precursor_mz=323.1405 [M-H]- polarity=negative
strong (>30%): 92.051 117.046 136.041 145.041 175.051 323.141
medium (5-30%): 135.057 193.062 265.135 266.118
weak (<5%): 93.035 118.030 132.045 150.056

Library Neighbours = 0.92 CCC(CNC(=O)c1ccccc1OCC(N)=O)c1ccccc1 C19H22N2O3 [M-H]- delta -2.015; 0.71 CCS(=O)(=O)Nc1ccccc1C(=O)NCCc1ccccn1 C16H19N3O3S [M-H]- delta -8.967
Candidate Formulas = C19H20N2O3 (+1.2 ppm), C13H22F2N2O5 (-5.9 ppm), C17H17FN6 (-6.5 ppm); 43 CHNOPSFCl formulas within 10 ppm
Formula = C19H20N2O3
Fragments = 266.118 C17H16NO2-; 175.051 C9H7N2O2-; 145.041 C8H5N2O-; 136.041 C7H6NO2-; 92.051 C6H6N-
Groups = amide; benzene ring
Smiles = NC(=O)COc1ccccc1C(=O)NC1CCc2ccccc2C1
Instrument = Bruker timsTOF Pro 2
Collision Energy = 20/40/60 eV combined
Ccs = 180.1
